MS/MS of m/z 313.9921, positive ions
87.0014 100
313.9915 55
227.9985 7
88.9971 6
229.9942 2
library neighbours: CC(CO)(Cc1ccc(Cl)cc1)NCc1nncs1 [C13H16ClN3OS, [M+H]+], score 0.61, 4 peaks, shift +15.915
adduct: [M+H]+
candidate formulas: C12H9Cl2N3OS (+1.6 ppm), C11H3F3N3O3P (-5.1 ppm), C8H9Cl2N3O6 (-6.4 ppm); 66 CHNOPSFCl formulas within 10 ppm
formula: C12H9Cl2N3OS
fragments: 227.9985 C10H8Cl2NO+; 87.0014 C2H3N2S+
groups: amide, benzene ring, aryl chloride
smiles: O=C(NC1(c2ccc(Cl)c(Cl)c2)CC1)c1cnns1
instrument: Bruker timsTOF Pro 2
collision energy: 20 eV
ccs: 169.9
